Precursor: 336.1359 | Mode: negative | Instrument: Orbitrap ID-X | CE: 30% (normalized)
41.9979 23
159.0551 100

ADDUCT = [M-H]-
NEUTRAL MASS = 337.1426
FORMULA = C19H19N3O3
FRAGMENTS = 41.9979 CNO-
GROUPS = amide, alcohol, benzene ring
SMILES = O=C(Cc1n[nH]c(=O)c2ccccc12)NC(CO)Cc1ccccc1
